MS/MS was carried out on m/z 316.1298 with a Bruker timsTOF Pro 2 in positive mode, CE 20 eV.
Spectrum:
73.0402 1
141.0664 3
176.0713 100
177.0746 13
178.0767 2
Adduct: [M+H]+
Formula: C16H17N3O4
Smiles: CC(NC(=O)NCc1ccco1)c1ccc2c(c1)NC(=O)CO2
Name: 3-[(furan-2-yl)methyl]-1-[1-(3-oxo-3,4-dihydro-2H-1,4-benzoxazin-6-yl)ethyl]urea
